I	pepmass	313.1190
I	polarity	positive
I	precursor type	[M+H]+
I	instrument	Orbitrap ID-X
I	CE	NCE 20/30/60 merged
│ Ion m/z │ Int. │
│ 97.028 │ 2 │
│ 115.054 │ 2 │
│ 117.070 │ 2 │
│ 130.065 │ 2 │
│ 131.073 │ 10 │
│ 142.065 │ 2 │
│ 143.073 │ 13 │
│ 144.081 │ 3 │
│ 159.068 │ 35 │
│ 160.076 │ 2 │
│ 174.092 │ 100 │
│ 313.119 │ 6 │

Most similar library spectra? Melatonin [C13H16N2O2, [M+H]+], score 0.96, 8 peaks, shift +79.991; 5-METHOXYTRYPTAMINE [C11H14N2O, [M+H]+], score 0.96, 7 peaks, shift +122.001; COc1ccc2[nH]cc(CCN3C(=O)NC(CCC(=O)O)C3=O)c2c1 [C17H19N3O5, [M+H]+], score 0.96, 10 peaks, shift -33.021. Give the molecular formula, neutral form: C17H16N2O4. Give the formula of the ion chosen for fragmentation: C17H17N2O4+. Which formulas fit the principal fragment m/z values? 174.092 C11H12NO+, 159.068 C10H9NO+, 143.073 C10H9N+, 131.073 C9H9N+. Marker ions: 130.065 = indolylmethyl (quinolinium). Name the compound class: Organoheterocyclic compounds > Indoles and derivatives > Indoles. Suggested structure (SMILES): COc1ccc2[nH]cc(CCNC(=O)c3cc(=O)cco3)c2c1. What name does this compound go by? Piromelatine.
